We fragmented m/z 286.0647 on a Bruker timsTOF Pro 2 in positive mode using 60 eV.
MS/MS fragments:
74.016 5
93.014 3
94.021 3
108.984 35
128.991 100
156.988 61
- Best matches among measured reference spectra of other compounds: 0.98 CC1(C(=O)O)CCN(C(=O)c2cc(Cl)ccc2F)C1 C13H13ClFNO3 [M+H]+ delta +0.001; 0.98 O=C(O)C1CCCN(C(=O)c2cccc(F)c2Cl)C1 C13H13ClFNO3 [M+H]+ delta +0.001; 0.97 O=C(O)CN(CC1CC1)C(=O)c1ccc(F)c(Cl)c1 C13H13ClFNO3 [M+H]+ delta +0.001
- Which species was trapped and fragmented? [M+H]+
- Formulas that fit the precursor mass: C13H13ClFNO3 (+2.2 ppm), C9H6F3N7O (-4.1 ppm), C19H8FNO (-5.5 ppm), C6H10ClF2N7O2 (+7.6 ppm); 42 CHNOPSFCl formulas within 10 ppm
- Molecular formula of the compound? C13H13ClFNO3
- Deduced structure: CC1(C(=O)O)CCN(C(=O)c2ccc(Cl)cc2F)C1
- Name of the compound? 1-(4-chloro-2-fluorobenzoyl)-3-methylpyrrolidine-3-carboxylic acid
